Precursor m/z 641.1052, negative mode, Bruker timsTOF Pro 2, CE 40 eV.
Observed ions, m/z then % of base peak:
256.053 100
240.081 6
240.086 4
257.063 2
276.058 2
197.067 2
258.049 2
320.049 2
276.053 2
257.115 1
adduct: [2M-H]-
formula: C16H13ClFNO3
groups: carboxylic acid; amide; benzene ring; aryl fluoride; aryl chloride
smiles: O=C(O)Cc1cccc(NC(=O)Cc2c(F)cccc2Cl)c1
